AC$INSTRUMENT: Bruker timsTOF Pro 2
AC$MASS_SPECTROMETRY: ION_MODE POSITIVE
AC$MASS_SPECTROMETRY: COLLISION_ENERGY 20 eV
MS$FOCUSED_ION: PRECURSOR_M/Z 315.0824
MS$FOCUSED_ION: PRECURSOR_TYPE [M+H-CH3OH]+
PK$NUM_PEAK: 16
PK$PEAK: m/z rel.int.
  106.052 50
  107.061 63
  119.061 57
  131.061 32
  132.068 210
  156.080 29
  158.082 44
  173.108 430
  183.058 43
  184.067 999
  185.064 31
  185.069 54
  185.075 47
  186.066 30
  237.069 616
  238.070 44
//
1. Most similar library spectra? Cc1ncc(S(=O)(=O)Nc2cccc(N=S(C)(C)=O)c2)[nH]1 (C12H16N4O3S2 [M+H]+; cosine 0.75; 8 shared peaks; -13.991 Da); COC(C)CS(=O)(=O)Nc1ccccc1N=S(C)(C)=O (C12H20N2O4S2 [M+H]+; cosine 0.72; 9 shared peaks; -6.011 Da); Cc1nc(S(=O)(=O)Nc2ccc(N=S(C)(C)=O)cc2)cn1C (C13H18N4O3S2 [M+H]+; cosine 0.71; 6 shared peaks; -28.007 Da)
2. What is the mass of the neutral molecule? 346.1021
3. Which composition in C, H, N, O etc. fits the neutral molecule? C14H22N2O4S2
4. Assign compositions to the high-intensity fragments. 185.075 C8H13N2OS+; 184.067 C8H12N2OS+; 183.058 C8H11N2OS+
5. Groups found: methoxy, aniline nitrogen, sulfonamide, benzene ring
6. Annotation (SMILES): COC(CS(=O)(=O)Nc1ccccc1N=S(C)(C)=O)C1CC1
